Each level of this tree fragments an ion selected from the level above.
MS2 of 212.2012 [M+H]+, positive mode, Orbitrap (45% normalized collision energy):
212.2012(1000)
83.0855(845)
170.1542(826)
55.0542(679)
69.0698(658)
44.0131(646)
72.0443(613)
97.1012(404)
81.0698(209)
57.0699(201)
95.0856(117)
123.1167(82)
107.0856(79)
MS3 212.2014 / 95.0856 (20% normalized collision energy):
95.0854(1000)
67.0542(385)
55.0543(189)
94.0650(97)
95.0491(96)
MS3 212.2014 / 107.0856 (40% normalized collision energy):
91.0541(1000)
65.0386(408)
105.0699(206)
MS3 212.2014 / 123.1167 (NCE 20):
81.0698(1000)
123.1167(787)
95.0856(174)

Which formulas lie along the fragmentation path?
C13H26NO+, minus C6H15NO gives C7H11+
C13H26NO+, minus C5H15NO gives C8H11+
C13H26NO+, minus C4H11NO gives C9H15+
formula	C13H25NO
smiles	CCNC(=O)C1CC(C)CCC1C(C)C
name	Ethyl menthane carboxamide
